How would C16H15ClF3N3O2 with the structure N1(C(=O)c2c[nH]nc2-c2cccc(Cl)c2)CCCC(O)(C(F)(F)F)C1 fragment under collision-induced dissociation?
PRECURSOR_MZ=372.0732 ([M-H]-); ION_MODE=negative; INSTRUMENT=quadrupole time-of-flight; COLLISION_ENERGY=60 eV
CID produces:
1) 68.995: 0.37 CF3-
2) 98.060: 0.22 C5H8NO-
3) 148.008: 1.00
4) 176.015: 0.45
5) 177.022: 0.87 C9H6ClN2-
6) 203.003: 0.19
7) 284.058: 0.19 C15H11ClN3O-
8) 302.071: 0.73 C15H13ClN3O2-
